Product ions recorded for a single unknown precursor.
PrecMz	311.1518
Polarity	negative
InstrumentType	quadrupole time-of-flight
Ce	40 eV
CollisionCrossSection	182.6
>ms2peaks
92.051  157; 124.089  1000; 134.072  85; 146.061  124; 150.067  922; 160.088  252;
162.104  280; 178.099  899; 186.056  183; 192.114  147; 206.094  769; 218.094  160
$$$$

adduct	[M-H]-
formula	C17H20N4O2
smiles	CCc1[nH]nc(NC(=O)C2CC(=O)N(c3ccccc3)C2)c1C
name	N-(5-ethyl-4-methyl-1H-pyrazol-3-yl)-5-oxo-1-phenylpyrrolidine-3-carboxamide
